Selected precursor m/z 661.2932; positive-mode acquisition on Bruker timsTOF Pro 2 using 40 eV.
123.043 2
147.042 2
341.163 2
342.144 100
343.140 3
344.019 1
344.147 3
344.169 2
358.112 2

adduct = [2M+Na]+
formula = C16H21N3O4
groups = alcohol; benzene ring
smiles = OCc1ccc(OCc2cn(CC3(O)CCCOC3)nn2)cc1
